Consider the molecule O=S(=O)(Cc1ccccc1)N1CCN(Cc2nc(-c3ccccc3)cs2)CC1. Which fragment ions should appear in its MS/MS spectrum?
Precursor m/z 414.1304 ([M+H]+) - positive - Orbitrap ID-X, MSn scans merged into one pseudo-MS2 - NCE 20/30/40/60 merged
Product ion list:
1) m/z=65.0385 abundance=12 label=C5H5+
2) m/z=70.0650 abundance=7 label=C4H8N+
3) m/z=84.0681 abundance=5 label=C4H8N2+
4) m/z=89.0384 abundance=3 label=C7H5+
5) m/z=90.0463 abundance=3 label=C7H6+
6) m/z=91.0541 abundance=100 label=C7H7+
7) m/z=97.0759 abundance=2 label=C5H9N2+
8) m/z=99.0916 abundance=10 label=C5H11N2+
9) m/z=134.0183 abundance=20
10) m/z=146.0964 abundance=3
11) m/z=174.0374 abundance=19 label=C10H8NS+
12) m/z=176.0530 abundance=4 label=C10H10NS+
13) m/z=189.1387 abundance=16
14) m/z=253.1008 abundance=19 label=C12H17N2O2S+
15) m/z=258.1063 abundance=7 label=C14H16N3S+
16) m/z=350.1688 abundance=17
17) m/z=414.1307 abundance=36 label=C21H24N3O2S2+
